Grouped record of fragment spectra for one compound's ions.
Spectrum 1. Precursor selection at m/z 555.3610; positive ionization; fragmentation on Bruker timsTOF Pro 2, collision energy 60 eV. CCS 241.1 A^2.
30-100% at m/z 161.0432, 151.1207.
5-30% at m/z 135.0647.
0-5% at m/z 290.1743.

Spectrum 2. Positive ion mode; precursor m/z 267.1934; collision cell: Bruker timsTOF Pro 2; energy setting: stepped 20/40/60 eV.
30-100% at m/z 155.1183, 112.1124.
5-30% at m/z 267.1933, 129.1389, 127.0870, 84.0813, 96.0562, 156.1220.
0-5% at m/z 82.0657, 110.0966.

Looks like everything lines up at 266.1859 from 555.3610 as [2M+Na]+; 266.1861 from 267.1934 as [M+H]+ neutral.
formula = C12H22N6O
fragments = from the [M+H]+ precursor, 155.1183 C8H15N2O+; 129.1389 C7H17N2+; 127.0870 C6H11N2O+; 112.1124 C7H14N+; 84.0813 C5H10N+
smiles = CCN1CCCC1CNC(=O)NCc1ncn(C)n1
name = 3-[(1-ethylpyrrolidin-2-yl)methyl]-1-[(1-methyl-1H-1,2,4-triazol-3-yl)methyl]urea
